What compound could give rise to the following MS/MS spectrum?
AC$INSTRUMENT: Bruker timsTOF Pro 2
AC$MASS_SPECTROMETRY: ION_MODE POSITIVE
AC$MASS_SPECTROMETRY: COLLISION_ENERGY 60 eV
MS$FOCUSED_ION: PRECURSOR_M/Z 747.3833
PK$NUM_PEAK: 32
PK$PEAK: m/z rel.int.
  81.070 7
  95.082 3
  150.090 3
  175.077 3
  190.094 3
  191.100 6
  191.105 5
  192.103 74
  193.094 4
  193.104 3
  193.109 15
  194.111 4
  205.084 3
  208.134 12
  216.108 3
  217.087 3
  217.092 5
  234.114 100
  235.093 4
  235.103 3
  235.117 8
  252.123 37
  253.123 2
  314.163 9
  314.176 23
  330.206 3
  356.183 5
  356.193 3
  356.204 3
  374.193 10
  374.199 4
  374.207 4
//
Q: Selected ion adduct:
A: [2M+H]+
Q: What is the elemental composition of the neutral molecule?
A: C21H27NO5
Q: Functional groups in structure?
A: carboxylic acid; amide; methoxy; benzene ring
Q: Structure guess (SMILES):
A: COc1cc2c(cc1OC)C(CC(=O)O)N(C(=O)CC1C=CCCC1)CC2
Q: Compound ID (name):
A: 2-{2-[2-(cyclohex-2-en-1-yl)acetyl]-6,7-dimethoxy-1,2,3,4-tetrahydroisoquinolin-1-yl}acetic acid
